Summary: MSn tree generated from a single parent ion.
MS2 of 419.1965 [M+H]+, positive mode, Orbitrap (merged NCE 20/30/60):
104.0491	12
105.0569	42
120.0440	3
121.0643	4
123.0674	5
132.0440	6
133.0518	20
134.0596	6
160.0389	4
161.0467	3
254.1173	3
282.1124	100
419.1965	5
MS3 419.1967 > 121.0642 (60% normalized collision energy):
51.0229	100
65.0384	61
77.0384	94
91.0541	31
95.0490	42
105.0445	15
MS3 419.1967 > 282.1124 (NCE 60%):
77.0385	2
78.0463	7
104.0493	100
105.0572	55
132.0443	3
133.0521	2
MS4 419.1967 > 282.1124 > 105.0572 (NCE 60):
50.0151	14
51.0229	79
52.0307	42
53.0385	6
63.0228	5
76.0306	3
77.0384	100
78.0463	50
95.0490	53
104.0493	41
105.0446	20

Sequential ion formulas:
C25H27N2O4+ -(C17H18N2O3)-> C8H9O+
C25H27N2O4+ -(C8H11NO)-> C17H16NO3+ -(C10H9O3)-> C7H7N+
1. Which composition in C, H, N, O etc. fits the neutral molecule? C25H26N2O4
2. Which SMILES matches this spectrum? CCOc1ccccc1NC(=O)c1cccc(NC(=O)COc2c(C)cccc2C)c1
